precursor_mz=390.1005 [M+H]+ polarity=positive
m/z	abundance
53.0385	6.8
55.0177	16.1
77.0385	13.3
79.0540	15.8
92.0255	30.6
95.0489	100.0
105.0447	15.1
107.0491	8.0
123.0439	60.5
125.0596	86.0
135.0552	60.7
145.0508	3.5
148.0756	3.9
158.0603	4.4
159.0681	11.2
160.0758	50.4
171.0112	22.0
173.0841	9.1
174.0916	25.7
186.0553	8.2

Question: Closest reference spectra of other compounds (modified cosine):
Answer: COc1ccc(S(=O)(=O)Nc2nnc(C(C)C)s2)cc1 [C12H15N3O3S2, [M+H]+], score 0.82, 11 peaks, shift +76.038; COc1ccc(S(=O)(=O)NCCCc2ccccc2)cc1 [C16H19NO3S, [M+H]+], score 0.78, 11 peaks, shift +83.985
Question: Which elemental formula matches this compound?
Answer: C19H19NO6S
Question: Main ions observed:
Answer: 174.0916 C11H12NO+; 171.0112 C7H7O3S+; 160.0758 C10H10NO+; 95.0489 C6H7O+; 92.0255 C6H4O+
Question: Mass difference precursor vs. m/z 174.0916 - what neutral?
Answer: C8H8O5S
Question: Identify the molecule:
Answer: Indeglitazar
Question: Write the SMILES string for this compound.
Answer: COc1ccc(S(=O)(=O)n2cc(CCC(=O)O)c3cc(OC)ccc32)cc1
Question: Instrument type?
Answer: Orbitrap ID-X
Question: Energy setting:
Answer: NCE 60%
